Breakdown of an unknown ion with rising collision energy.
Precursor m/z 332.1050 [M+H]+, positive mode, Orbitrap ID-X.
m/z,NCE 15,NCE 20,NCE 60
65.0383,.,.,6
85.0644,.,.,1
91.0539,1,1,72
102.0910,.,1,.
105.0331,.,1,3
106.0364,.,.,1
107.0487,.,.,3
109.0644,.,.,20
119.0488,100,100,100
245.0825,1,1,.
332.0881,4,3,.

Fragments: 119.0488 C8H7O+, 109.0644 C7H9O+, 91.0539 C7H7+
Formula: C18H18ClNO3
Smiles: Cc1ccccc1C(=O)OCC(=O)NCCc1ccc(Cl)cc1
